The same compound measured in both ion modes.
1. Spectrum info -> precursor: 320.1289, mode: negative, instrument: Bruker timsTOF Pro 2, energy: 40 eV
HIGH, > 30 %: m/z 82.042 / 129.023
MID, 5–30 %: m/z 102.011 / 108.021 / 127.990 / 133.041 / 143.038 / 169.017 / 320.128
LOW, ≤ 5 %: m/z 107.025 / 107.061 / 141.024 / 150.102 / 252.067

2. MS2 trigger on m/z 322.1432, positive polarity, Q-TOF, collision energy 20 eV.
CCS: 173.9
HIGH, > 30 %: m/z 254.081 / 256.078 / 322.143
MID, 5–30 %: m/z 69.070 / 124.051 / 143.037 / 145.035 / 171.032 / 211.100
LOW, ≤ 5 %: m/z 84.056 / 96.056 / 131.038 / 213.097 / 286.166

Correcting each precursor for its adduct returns 321.1362 from 320.1289 as [M-H]-, 321.1359 from 322.1432 as [M+H]+.
FORMULA	C15H20ClN5O
FRAGMENTS	from the [M+H]+ precursor, 254.081 C10H13ClN5O+, 171.032 C7H8ClN2O+, 143.037 C6H8ClN2+, 124.051 C5H6N3O+, 69.070 C5H9+
SMILES	Cc1nn(CC(=O)Nc2ccnn2C(C)C2CC2)c(C)c1Cl
